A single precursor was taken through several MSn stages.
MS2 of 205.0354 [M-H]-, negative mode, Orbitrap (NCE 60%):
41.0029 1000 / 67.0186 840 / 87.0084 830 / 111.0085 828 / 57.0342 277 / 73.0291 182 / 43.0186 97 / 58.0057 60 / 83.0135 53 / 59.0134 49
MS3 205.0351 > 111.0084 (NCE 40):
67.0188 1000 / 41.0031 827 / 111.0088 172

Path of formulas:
C7H9O7- -(C2H6O4)-> C5H3O3-
What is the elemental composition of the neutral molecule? C7H10O7. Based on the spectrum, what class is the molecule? Tricarboxylic acids and derivatives. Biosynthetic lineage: Fatty acids / Fatty Acids and Conjugates / Hydroxy fatty acids. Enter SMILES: COC(=O)C(O)(CC(=O)O)CC(=O)O. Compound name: 3-Hydroxy-3-(methoxycarbonyl)pentanedioic acid. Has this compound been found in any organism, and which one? Citrus trifoliata.
